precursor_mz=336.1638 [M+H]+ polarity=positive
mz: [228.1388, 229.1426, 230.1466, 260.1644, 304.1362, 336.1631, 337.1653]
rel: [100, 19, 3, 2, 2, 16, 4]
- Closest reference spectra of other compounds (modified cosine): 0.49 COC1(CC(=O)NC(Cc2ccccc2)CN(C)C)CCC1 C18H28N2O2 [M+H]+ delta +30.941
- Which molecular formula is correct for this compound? C18H25NO3S
- Precursor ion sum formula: C18H26NO3S+
- Molecular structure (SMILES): COCCS(=O)Cc1cccc(NC(=O)C2CC3CCC2C3)c1
- Instrument: Bruker timsTOF Pro 2
- Which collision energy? 20 eV
- Collision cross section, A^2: 181.0
